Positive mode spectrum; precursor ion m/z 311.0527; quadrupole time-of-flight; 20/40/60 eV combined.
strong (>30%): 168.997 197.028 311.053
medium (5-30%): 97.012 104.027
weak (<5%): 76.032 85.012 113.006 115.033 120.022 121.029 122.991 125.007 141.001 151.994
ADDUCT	[M+H]+
PRECURSOR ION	C13H15N2O3S2+
FORMULA	C13H14N2O3S2
SMILES	CCS(=O)(=O)c1ccccc1C(=O)N=c1sccn1C
